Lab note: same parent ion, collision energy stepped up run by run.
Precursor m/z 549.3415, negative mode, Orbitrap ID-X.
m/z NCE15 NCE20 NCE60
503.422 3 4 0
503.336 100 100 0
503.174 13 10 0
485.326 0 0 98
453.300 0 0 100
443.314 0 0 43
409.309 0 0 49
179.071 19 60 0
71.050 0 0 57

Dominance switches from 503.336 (C30H47O6-) to 453.300 (C29H41O4-) across the collision energy range.
{"adduct": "[M+HCOO]-", "fragments": "503.336 C30H47O6-; 485.326 C30H45O5-; 453.300 C29H41O4-; 443.314 C28H43O4-; 409.309 C28H41O2-; 71.050 C4H7O-", "formula": "C30H48O6", "smiles": "CC1CCC2(C(=O)O)CCC3(C)C(=CCC4C5(C)CC(O)C(O)C(C)(CO)C5CCC43C)C2C1(C)O", "name": "Myrianthic acid", "reported_from": "Rubus coreanus, Rosa laevigata and 11 more"}
